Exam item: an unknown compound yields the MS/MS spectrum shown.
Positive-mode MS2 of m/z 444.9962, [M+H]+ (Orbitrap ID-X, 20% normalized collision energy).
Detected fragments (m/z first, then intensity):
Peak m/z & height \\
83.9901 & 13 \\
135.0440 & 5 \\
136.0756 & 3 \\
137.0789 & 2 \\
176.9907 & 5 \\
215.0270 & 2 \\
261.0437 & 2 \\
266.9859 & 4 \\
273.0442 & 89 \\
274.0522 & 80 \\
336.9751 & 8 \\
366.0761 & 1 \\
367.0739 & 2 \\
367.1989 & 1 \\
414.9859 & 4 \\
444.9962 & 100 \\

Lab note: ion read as [M+H]+, so M = 444.9962 - 1.0073 = 443.9889 Da.
Allowing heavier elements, C18H13BrN4O3S fits at -0.6 ppm (RDBE 14).
Going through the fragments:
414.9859 C17H12BrN4O2S+, loss of formaldehyde (CH2O)
336.9751 C12H10BrN4OS+, loss of C6H4O2
273.0442 C12H9N4O2S+, loss of C6H5BrO
135.0440 C8H7O2+, loss of C10H7BrN4OS
Which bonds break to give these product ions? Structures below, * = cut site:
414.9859 *c1ccccc1OC(*)c1nn2c(COc3ccc(Br)cc3)nnc2s1
336.9751 *CC(*)c1nn2c(COc3ccc(Br)cc3)nnc2s1
273.0442 *Cc1nnc2sc(C3COc4ccccc4O3)nn12
135.0440 *C1COc2ccccc2O1
All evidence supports C18H13BrN4O3S with the connectivity Brc1ccc(OCc2nnc3sc(C4COc5ccccc5O4)nn23)cc1.
